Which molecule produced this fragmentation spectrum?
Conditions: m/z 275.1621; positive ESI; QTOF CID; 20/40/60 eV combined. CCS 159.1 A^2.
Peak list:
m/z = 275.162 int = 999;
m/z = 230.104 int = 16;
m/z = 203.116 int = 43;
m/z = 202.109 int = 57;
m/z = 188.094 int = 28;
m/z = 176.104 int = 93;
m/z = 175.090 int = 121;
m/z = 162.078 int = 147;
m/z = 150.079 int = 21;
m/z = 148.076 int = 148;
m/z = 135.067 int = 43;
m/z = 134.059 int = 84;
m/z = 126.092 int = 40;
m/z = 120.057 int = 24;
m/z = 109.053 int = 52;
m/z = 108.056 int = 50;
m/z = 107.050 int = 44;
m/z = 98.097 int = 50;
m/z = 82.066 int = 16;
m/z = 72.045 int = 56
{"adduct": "[M+H]+", "formula": "C13H18N6O", "smiles": "Cc1cc(N2CCCC2C(=O)N(C)C)n2ncnc2n1"}
